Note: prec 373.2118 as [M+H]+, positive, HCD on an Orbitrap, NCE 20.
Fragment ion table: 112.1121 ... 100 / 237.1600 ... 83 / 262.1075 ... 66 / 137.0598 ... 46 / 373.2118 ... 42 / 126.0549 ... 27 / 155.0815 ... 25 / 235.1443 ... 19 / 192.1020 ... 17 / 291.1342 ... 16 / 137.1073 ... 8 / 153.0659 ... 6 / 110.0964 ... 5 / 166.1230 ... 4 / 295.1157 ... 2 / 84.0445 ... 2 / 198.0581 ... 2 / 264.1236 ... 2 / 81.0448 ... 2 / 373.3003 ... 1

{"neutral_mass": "372.2049", "precursor_ion": "C21H29N2O4+", "fragments": "262.1075 C14H16NO4+, 237.1600 C13H21N2O2+, 137.0598 C8H9O2+, 126.0549 C6H8NO2+, 112.1121 C7H14N+", "formula": "C21H28N2O4", "rdbe": "9", "groups": "amide; lactam; methoxy; benzene ring", "smiles": "COc1ccc2c(c1)OCCN(C(=O)C1CC(=O)N(C3CCCCC3)C1)C2"}
